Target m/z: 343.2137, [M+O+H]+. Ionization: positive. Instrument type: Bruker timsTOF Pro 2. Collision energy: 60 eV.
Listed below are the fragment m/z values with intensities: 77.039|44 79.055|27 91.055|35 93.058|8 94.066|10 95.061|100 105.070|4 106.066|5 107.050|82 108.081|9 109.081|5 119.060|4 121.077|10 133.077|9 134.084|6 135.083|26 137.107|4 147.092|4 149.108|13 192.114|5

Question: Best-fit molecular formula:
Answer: C19H26N4O
Question: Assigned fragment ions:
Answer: 121.077 C7H9N2+, 95.061 C5H7N2+, 94.066 C6H8N+, 91.055 C7H7+, 77.039 C6H5+
Question: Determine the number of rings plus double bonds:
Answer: 9
Question: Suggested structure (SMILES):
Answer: Cc1ccc(C)c(N2CCN(C(=O)Cc3c(C)n[nH]c3C)CC2)c1
